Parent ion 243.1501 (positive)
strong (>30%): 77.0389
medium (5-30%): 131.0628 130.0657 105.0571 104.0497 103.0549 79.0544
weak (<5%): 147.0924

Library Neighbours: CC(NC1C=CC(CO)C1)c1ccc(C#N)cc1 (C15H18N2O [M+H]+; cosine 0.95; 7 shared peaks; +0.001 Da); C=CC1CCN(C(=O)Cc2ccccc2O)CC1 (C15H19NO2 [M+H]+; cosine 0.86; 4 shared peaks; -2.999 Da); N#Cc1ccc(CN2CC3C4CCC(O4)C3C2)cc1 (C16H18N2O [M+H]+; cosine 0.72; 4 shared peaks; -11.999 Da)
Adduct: [M+H]+
Formula: C15H18N2O
Smiles: CC(NC1C=CC(CO)C1)c1cccc(C#N)c1
Name: 3-(1-{[(1S,4R)-4-(hydroxymethyl)cyclopent-2-en-1-yl]amino}ethyl)benzonitrile
Instrument: Bruker timsTOF Pro 2
Collision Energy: 60 eV
Ccs: 162.0
